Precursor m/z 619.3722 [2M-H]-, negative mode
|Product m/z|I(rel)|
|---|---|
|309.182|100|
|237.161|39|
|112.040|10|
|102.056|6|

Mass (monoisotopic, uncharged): 310.1893. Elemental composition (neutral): C16H26N2O4. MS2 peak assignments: 309.182 C16H25N2O4-, 237.161 C13H21N2O2-, 112.040 C5H6NO2-, 102.056 C4H8NO2-. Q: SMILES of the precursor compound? CC1CCC(N2CC(C(=O)N(C)CCC(=O)O)CC2=O)CC1. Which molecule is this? 3-{N-methyl-1-[1-(4-methylcyclohexyl)-5-oxopyrrolidin-3-yl]formamido}propanoic acid. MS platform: Bruker timsTOF Pro 2. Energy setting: 40 eV. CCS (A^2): 247.5.
